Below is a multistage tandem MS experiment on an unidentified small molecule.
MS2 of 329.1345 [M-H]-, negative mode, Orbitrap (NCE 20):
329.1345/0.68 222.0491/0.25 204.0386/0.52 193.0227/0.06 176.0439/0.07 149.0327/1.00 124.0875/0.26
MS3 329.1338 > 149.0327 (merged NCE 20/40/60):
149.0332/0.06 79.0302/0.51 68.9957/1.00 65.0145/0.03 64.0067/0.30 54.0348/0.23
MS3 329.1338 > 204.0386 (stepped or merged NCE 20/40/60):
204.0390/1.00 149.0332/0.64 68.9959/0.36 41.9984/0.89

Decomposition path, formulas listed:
C13H16F3N6O- -(C8H12N4O)-> C5H4F3N2-
C13H16F3N6O- -(C6H11N3)-> C7H5F3N3O-
Molecular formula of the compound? C13H17F3N6O. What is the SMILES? CCc1nn(C)cc1NC(=O)NCc1cc(C(F)(F)F)nn1C.
